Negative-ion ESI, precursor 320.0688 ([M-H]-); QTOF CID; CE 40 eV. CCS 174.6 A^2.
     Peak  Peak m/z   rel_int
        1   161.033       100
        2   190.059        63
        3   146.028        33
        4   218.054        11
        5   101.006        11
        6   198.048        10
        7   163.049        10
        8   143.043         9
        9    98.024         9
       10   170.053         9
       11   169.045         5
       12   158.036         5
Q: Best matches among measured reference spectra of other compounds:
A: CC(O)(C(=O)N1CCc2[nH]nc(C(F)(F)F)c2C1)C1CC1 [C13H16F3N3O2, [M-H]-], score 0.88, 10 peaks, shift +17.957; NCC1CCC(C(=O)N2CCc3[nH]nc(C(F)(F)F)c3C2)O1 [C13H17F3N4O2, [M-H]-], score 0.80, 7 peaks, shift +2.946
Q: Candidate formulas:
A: C12H14F3N3O2S (+0.6 ppm), C13H18F2NO2PS (-1.0 ppm), C8H14F3N3O7 (-7.2 ppm); 73 CHNOPSFCl formulas within 10 ppm
Q: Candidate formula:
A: C12H14F3N3O2S
Q: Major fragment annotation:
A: 198.048 C8H6F2N3O-, 190.059 C7H7F3N3-, 163.049 C6H6F3N2-, 161.033 C6H4F3N2-, 146.028 C5H8NO2S-, 143.043 C6H5F2N2-, 101.006 C4H5OS-, 98.024 C4H4NO2-
Q: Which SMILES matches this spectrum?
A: O=C(N1CCc2[nH]nc(C(F)(F)F)c2C1)C1(O)CCSC1
